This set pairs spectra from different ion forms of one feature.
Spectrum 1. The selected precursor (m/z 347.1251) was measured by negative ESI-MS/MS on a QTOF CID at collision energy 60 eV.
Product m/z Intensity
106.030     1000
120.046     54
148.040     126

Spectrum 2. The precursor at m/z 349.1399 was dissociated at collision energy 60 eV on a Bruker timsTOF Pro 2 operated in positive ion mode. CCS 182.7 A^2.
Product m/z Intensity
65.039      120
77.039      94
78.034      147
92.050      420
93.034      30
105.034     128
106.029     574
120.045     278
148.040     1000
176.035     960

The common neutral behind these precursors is 348.1324 from 347.1251 as [M-H]-; 348.1326 from 349.1399 as [M+H]+.
Question: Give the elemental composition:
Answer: C17H20N2O6
Question: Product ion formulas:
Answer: from the [M+H]+ precursor, 176.035 C9H6NO3+, 148.040 C8H6NO2+, 120.045 C7H6NO+, 106.029 C6H4NO+, 92.050 C6H6N+
Question: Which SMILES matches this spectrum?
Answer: O=C(O)CCN(C(=O)c1ccc2c(c1)OCC(=O)N2)C1CCOCC1
